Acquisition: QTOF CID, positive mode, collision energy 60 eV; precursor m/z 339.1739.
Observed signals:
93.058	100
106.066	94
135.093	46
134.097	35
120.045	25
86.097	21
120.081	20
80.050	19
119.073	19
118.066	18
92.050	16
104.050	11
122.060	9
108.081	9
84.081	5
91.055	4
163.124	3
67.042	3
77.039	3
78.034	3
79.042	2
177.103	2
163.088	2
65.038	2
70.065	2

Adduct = [M+H]+
Candidate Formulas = C17H26N2O3S (+0.6 ppm), C14H24F6O2 (-4.2 ppm), C10H23FN8O2S (+5.2 ppm); 42 CHNOPSFCl formulas within 10 ppm
Formula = C17H26N2O3S
Fragments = 135.093 C8H11N2+, 134.097 C9H12N+, 106.066 C7H8N+, 93.058 C6H7N+, 86.097 C5H12N+
Smiles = C1CCC(S(=O)(=O)CC(=O)N(CC)C(CC)c2ccncc2)C1
